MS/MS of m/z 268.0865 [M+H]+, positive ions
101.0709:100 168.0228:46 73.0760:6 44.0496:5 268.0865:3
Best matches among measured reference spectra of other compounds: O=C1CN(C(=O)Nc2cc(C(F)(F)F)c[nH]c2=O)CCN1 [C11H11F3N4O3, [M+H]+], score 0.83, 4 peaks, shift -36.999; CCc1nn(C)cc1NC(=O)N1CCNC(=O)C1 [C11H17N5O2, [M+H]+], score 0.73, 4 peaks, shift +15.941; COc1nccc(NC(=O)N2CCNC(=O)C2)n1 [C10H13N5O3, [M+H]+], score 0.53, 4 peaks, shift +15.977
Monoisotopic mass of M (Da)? 267.0790
Which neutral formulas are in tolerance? C11H19Cl2NO2 (-0.2 ppm), C10H19ClNO3P (+0.4 ppm), C10H13N5O2S (+0.9 ppm), C18H9N3 (-1.6 ppm); 10 CHNOPSFCl formulas within 5 ppm
Give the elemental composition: C10H13N5O2S
Structure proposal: O=C(Nc1nc(C2CC2)ns1)NC1CCNC1=O
Instrument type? Orbitrap ID-X
CE: 20% (normalized)
